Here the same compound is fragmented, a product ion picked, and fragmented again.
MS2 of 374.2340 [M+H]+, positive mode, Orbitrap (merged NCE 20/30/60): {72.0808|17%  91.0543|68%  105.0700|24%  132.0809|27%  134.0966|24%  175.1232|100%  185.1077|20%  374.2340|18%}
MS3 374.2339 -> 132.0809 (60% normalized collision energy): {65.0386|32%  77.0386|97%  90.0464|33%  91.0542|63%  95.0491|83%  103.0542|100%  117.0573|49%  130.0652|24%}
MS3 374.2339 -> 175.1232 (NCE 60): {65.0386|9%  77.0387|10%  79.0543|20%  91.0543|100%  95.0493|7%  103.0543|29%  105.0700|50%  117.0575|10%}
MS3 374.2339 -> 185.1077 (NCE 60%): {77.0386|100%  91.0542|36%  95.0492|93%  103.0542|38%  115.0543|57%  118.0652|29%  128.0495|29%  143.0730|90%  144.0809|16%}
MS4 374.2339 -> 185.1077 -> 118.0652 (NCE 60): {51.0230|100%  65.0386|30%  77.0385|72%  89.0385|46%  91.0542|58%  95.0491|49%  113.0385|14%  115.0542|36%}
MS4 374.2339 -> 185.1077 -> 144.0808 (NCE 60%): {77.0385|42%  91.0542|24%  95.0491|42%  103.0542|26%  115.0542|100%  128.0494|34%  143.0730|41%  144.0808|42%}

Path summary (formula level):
C23H28N5+ -(C14H18N4)-> C9H10N+
C23H28N5+ -(C12H13N3)-> C11H15N2+
C23H28N5+ -(C11H15N3)-> C12H13N2+ -(C4H5N)-> C8H8N+
C23H28N5+ -(C11H15N3)-> C12H13N2+ -(C2H3N)-> C10H10N+
{"formula": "C23H27N5", "class": "Organoheterocyclic compounds > Azoles > Pyrazoles", "smiles": "Cc1nn(-c2ccccc2)c(C)c1C=NN1CCN(Cc2ccccc2)CC1", "name": "SANT-1"}
